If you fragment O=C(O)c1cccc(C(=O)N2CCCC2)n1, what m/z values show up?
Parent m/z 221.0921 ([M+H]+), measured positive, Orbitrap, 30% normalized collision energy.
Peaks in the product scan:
abundant: 221.0923 [C11H13N2O3+],193.0972 [C10H13N2O2+],175.0866 [C10H11N2O+],124.0392 [C6H6NO2+]
less abundant: 147.0916 [C9H11N2+],140.0341,96.0442 [C5H6NO+],70.0649 [C4H8N+]
low abundance: 175.0493 [C9H7N2O2+],106.0286 [C6H4NO+]
